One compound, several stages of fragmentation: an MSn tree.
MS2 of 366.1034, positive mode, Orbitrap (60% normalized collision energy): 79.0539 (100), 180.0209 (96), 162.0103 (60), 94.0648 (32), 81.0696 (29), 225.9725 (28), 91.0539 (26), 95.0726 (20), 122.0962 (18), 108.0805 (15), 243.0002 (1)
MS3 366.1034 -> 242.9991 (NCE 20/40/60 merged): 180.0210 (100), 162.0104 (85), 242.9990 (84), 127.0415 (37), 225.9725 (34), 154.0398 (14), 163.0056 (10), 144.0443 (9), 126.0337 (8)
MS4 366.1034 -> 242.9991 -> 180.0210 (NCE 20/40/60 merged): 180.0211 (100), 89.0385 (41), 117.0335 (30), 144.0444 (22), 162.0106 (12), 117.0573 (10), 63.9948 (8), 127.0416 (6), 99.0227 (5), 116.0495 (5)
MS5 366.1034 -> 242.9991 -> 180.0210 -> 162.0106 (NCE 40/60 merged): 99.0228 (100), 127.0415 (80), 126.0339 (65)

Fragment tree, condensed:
C17H21ClN3O2S+ -(C8H13N)-> C9H8ClN2O2S+
Ionized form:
[M+H]+
Give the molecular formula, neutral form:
C17H20ClN3O2S
Tentative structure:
NCC1CN(S(=O)(=O)c2cccc3c(Cl)ccnc23)C2(CCC2)C1
